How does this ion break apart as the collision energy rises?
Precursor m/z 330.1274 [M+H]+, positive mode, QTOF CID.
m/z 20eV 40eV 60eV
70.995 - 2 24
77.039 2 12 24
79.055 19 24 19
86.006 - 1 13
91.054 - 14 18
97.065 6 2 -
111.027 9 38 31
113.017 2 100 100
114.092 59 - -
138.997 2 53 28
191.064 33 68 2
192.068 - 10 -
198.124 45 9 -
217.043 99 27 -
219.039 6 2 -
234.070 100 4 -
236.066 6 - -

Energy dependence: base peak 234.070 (C11H12N3OS+) at low CE -> 113.017 (C4H5N2S+) at high CE.
{"fragments": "234.070 C11H12N3OS+, 217.043 C11H9N2OS+, 191.064 C10H11N2S+, 138.997 C5H3N2OS+, 114.092 C6H12NO+, 113.017 C4H5N2S+, 91.054 C7H7+, 86.006 C3H4NS+", "formula": "C17H19N3O2S", "smiles": "O=C(Nc1nc(Cc2ccccc2)cs1)NC1C=CC(CO)C1", "name": "1-(4-benzyl-1,3-thiazol-2-yl)-3-[(1S,4R)-4-(hydroxymethyl)cyclopent-2-en-1-yl]urea"}
